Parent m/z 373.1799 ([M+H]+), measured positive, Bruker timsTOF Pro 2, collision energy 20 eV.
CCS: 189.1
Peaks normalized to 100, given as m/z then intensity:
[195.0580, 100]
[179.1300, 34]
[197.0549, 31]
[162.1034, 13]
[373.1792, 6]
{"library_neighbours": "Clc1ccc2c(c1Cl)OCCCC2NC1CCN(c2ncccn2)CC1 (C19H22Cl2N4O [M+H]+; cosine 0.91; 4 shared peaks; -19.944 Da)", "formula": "C20H25ClN4O", "fragments": "195.0580 C11H12ClO+; 179.1300 C9H15N4+; 162.1034 C9H12N3+", "smiles": "Cc1cc(Cl)cc2c1OCCCC2NC1CCN(c2ncccn2)CC1", "name": "N-(7-chloro-9-methyl-2,3,4,5-tetrahydro-1-benzoxepin-5-yl)-1-(pyrimidin-2-yl)piperidin-4-amine"}
